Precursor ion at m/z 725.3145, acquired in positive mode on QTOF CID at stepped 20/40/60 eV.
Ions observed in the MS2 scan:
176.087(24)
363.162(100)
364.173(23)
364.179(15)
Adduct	[2M+H]+
Formula	C18H20F2N4O2
Groups	amide; benzene ring; pyrrolidine
Smiles	Cc1ccc(OC(F)F)c(CNC(=O)c2ccc(N3CCCC3)nn2)c1
